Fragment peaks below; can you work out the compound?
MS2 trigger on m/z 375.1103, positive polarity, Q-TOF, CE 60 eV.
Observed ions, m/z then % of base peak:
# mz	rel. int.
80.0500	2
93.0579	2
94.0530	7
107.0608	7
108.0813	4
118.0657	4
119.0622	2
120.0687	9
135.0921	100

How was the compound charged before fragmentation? [M+H]+. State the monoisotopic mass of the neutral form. 374.1024. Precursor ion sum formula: C15H18F3N4O2S+. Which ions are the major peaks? 135.0921 C8H11N2+; 120.0687 C7H8N2+; 107.0608 C6H7N2+. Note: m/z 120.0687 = C7H8N2+. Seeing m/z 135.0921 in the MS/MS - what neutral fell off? C7H7F3N2O2S. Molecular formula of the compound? C15H17F3N4O2S. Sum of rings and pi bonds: 8. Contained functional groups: sulfonamide, pyridine, imidazole, trifluoromethyl. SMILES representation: CN(Cc1cn2c(n1)CCCC2)S(=O)(=O)c1ccc(C(F)(F)F)nc1.
